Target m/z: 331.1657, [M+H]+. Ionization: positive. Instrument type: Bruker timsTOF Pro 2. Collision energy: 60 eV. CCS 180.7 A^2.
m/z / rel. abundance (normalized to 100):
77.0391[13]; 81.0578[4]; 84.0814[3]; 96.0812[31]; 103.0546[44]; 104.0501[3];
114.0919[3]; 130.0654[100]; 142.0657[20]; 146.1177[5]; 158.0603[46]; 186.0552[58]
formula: C18H22N2O4
smiles: COCC1(CO)CCN(C(=O)c2cnc3cc(C)ccc3c2O)C1
